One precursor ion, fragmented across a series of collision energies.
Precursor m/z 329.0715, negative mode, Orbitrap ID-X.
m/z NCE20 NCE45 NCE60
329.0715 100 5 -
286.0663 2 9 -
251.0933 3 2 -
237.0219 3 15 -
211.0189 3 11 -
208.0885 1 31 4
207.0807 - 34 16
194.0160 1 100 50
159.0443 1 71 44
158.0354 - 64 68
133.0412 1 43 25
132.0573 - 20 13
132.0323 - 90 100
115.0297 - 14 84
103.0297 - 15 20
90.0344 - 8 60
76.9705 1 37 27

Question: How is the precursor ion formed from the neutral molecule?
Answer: [M-H]-
Question: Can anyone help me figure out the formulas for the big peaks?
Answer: 237.0219 C9H7N3O3S-, 208.0885 C13H10N3-, 158.0354 C8H4N3O-, 132.0573 C7H6N3-, 115.0297 C7H3N2-, 90.0344 C6H4N-, 76.9705 CHO2S-
Question: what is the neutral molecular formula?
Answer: C15H14N4O3S
Question: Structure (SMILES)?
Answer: CS(=O)(=O)Nc1ccc(-c2nc(Cc3cccnc3)no2)cc1
